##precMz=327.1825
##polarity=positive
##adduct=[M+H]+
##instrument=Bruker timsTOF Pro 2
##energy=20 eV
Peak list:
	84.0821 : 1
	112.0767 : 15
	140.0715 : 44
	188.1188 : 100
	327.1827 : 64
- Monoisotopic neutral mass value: 326.1743
- Formula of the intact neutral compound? C18H22N4O2
- Which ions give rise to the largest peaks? 188.1188 C11H14N3+; 140.0715 C7H10NO2+; 112.0767 C6H10NO+
- Groups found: amide, lactam, benzene ring, pyrazole
- Structure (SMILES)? Cc1ccccc1-c1cc(NC(=O)CN2CCCCC2=O)n(C)n1
